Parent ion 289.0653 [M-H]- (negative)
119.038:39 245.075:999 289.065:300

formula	C14H14N2O3S
precursor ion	C14H13N2O3S-
fragments	245.075 C13H13N2OS-, 119.038 C7H5NO-
smiles	CC(C)(NC(=O)c1ccc(C(=O)O)cc1)c1nccs1
instrument	Bruker timsTOF Pro 2
collision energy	20 eV
ccs	189.3
